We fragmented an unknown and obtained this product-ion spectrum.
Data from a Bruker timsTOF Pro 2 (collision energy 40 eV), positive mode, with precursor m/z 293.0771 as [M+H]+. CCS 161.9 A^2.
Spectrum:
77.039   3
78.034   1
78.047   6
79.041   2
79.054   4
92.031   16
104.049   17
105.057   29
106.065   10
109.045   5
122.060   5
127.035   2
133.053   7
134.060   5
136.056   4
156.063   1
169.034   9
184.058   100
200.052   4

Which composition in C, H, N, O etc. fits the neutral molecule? C11H14F2N2O3S. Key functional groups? amide, sulfonamide, benzene ring. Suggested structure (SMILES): CN(C(=O)C(F)F)c1ccc(S(=O)(=O)N(C)C)cc1.
